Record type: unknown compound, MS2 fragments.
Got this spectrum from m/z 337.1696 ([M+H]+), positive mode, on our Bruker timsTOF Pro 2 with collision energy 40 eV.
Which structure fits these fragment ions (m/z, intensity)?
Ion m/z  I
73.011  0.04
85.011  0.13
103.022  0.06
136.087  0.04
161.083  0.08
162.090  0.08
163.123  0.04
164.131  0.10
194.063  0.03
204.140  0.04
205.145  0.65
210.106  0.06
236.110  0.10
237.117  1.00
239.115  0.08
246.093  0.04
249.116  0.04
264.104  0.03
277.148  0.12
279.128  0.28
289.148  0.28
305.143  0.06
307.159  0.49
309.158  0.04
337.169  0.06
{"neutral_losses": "CH2O (formaldehyde) to 307.159", "formula": "C16H24N4O2S", "smiles": "CCCCc1c(C)nc2nc(SCC3CCOCO3)nn2c1C", "name": "6-butyl-2-{[(1,3-dioxan-4-yl)methyl]sulfanyl}-5,7-dimethyl-[1,2,4]triazolo[1,5-a]pyrimidine"}
